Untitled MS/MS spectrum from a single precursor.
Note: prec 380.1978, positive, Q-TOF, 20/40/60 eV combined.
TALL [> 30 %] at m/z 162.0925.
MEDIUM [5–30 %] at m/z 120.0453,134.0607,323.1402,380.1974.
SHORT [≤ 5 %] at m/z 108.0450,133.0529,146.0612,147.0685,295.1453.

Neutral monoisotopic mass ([M+H]+): 380.1978 - 1.0073 = 379.1905 Da
Exam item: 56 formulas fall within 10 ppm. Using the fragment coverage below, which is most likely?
C15H25N9OS +0.6 ppm, 100%
C22H25N3O3 +2.5 ppm, 100%
C17H26ClN7O +4.7 ppm, 100%
C16H26N7O2P +5.2 ppm, 100%
C15H22FN9O2 +6.5 ppm, 100%
Coverage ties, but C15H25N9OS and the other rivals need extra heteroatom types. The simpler C22H25N3O3 is right (+2.5 ppm; RDBE 12).
What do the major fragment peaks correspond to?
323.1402 C19H19N2O3+, loss of C3H7N
162.0925 C10H12NO+, loss of C12H14N2O2
146.0612 C9H8NO+, loss of C13H18N2O2
134.0607 C8H8NO+, loss of C14H18N2O2
120.0453 C7H6NO+, loss of C15H20N2O2
Substructure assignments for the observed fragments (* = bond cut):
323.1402 *C(=O)c1cccc(CNC(=O)CN2c3ccccc3OCC2C)c1
162.0925 *CN1c2ccccc2OCC1C
146.0612 *N1c2ccccc2OCC1C
120.0453 *NC(=O)c1cccc(*)c1
Solution: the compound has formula C22H25N3O3 and SMILES CC1COc2ccccc2N1CC(=O)NCc1cccc(C(=O)NC2CC2)c1.
